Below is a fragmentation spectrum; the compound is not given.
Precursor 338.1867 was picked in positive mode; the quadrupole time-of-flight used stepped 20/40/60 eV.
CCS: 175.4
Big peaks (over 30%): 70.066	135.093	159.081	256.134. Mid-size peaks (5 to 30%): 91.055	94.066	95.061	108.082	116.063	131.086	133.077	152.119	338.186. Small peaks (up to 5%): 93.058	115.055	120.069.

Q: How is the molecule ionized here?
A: [M+H-H2O]+
Q: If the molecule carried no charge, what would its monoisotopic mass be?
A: 355.1896
Q: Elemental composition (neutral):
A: C20H25N3O3
Q: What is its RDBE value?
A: 10
Q: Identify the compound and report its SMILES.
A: CC1(C)C(NC(=O)c2cccc(-c3cnco3)c2)CC1N1CCOCC1
